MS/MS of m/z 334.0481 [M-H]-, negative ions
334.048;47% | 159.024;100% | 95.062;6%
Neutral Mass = 335.0551
Formula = C12H12F3N3O3S
Rdbe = 7
Name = 1-ethyl-N-[2-hydroxy-5-(trifluoromethyl)phenyl]-1H-pyrazole-4-sulfonamide
Smiles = CCn1cc(S(=O)(=O)Nc2cc(C(F)(F)F)ccc2O)cn1
Instrument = Bruker timsTOF Pro 2
Collision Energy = 20 eV
Ccs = 164.0
